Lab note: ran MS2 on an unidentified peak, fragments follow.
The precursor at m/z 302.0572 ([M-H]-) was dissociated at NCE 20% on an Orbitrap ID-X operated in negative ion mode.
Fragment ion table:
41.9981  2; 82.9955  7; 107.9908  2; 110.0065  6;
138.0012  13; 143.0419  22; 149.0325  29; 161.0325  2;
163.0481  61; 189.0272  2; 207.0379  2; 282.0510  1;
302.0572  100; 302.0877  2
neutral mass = 303.0653
precursor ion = C12H11F3N3OS-
fragments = 163.0481 C6H6F3N2-, 149.0325 C5H4F3N2-, 143.0419 C6H5F2N2-, 138.0012 C6H4NOS-, 82.9955 C4H3S-
formula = C12H12F3N3OS
rdbe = 7
groups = amide; thiophene; pyrazole; trifluoromethyl
smiles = Cc1cc(C(F)(F)F)nn1CC(=O)NCc1cccs1
name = 2-[5-methyl-3-(trifluoromethyl)-1H-pyrazol-1-yl]-N-(2-thienylmethyl)acetamide
